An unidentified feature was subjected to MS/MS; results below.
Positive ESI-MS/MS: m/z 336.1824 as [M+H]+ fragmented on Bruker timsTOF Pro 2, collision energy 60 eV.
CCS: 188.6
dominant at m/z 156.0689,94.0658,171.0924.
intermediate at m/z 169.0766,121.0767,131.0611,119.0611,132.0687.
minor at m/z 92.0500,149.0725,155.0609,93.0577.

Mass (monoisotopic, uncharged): 335.1746. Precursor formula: C19H22N5O+. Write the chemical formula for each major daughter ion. 171.0924 C11H11N2+; 169.0766 C11H9N2+; 156.0689 C10H8N2+. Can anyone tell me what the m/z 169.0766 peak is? C11H9N2+. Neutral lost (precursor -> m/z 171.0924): C8H11N3O. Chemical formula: C19H21N5O. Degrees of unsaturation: 12. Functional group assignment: amide; aniline nitrogen; benzene ring; pyridine; pyrrolidine; imidazole. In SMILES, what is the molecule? CCNc1cc(C(=O)N2CCCC2c2nc3ccccc3[nH]2)ccn1. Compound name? 4-[2-(1H-1,3-benzodiazol-2-yl)pyrrolidine-1-carbonyl]-N-ethylpyridin-2-amine.
